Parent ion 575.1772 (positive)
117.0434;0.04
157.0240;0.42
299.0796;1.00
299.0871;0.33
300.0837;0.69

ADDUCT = [2M+Na]+
NEUTRAL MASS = 276.0932
FORMULA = C14H16N2O2S
GROUPS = carboxylic acid; tertiary amine; benzene ring; thiazole
SMILES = Cc1ncsc1CN(C)Cc1ccccc1C(=O)O
INSTRUMENT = Bruker timsTOF Pro 2
COLLISION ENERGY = stepped 20/40 eV
CCS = 233.1
